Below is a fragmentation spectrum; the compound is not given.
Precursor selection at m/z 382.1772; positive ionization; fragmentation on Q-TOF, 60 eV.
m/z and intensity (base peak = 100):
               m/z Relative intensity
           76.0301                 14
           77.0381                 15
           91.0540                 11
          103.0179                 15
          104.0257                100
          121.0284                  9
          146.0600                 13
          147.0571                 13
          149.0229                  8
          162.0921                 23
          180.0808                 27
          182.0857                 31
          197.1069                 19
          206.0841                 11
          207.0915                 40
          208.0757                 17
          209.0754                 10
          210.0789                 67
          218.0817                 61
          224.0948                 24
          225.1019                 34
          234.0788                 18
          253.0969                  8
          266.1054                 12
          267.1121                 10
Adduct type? [M+H]+. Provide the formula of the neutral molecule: C21H23N3O4. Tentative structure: CC(=O)Nc1cccc(NC(=O)c2ccc(C(=O)N3CCOCC3)cc2)c1C.
